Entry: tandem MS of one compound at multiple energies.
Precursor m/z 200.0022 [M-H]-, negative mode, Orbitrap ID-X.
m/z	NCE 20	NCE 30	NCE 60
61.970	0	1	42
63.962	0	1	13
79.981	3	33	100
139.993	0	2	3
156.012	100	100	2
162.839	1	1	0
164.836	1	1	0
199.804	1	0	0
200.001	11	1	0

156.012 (C6H6NO2S-) dominates at low energy and 79.981 (H2NO2S-) at high energy.
Fragments	156.012 C6H6NO2S-, 79.981 H2NO2S-, 63.962 O2S-, 61.970 NOS-
Formula	C7H7NO4S
Name	4-Sulfamoylbenzoic acid
Smiles	O=S(N)(=O)c1ccc(C(=O)O)cc1
